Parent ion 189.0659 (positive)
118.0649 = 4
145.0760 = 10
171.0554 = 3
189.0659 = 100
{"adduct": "[M+H]+", "formula": "C10H8N2O2", "fragments": "171.0554 C10H7N2O+; 145.0760 C9H9N2+", "rdbe": "8", "smiles": "O=C(O)c1cccc(-n2cccn2)c1", "name": "3-(1H-pyrazol-1-yl)benzoic acid", "instrument": "Orbitrap ID-X", "collision_energy": "NCE 20"}
